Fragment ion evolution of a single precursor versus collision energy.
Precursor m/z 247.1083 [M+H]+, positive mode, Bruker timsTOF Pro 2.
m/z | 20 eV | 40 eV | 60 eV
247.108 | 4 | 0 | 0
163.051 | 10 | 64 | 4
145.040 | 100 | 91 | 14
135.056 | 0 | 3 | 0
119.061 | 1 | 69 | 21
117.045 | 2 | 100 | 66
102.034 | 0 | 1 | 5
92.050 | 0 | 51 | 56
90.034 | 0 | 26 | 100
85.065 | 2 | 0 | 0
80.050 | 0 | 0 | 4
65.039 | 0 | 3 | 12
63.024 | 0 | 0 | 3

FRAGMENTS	163.051 C8H7N2O2+; 145.040 C8H5N2O+; 119.061 C7H7N2+; 117.045 C7H5N2+; 65.039 C5H5+
FORMULA	C13H14N2O3
SMILES	c1(C(=O)OCC2CCOC2)cccc2[nH]ncc12
NAME	(oxolan-3-yl)methyl 1H-indazole-4-carboxylate
